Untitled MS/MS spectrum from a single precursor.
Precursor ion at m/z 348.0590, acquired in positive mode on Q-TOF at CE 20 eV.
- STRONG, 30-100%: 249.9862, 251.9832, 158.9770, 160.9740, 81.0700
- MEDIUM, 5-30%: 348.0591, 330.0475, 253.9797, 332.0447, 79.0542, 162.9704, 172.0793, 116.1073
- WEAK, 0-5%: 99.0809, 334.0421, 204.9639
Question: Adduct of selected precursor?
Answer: [M+H]+
Question: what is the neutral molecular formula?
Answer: C15H19Cl2NO2S
Question: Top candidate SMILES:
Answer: O=C(CSCc1ccc(Cl)cc1Cl)NC1(CCO)CCC1
